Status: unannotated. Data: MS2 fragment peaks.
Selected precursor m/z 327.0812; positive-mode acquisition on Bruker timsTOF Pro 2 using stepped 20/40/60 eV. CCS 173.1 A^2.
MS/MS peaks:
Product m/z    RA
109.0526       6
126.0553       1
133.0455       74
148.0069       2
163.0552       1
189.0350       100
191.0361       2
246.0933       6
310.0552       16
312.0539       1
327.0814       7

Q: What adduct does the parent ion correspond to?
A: [M+H]+
Q: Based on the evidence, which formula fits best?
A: C14H15FN2O4S
Q: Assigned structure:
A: NS(=O)(=O)CCCNC(=O)c1ccc(-c2ccccc2F)o1
